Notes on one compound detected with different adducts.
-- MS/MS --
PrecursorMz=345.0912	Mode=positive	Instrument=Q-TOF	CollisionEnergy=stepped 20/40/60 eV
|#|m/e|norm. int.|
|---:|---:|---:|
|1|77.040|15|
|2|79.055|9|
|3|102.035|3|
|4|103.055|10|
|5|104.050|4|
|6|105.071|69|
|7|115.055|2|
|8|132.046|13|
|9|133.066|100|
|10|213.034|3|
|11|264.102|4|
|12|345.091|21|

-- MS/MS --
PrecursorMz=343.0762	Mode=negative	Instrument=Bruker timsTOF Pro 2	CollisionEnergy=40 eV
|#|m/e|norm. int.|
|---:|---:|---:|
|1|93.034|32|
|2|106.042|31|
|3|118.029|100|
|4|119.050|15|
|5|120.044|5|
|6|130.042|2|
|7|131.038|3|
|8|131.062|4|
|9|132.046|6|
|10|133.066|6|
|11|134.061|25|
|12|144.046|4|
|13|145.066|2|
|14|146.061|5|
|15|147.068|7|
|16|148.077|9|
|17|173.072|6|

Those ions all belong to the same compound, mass 344.0839 from 345.0912 as [M+H]+; 344.0835 from 343.0762 as [M-H]-.
{"formula": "C17H16N2O4S", "fragments": "from the [M-H]- precursor, 134.061 C8H8NO-; 119.050 C8H7O-; 118.029 C7H4NO-; 106.042 C7H6O-; 93.034 C6H5O-", "smiles": "O=S(=O)(Cc1noc2ccccc12)NC1COc2ccccc2C1", "name": "1-(1,2-benzoxazol-3-yl)-N-(3,4-dihydro-2H-1-benzopyran-3-yl)methanesulfonamide"}
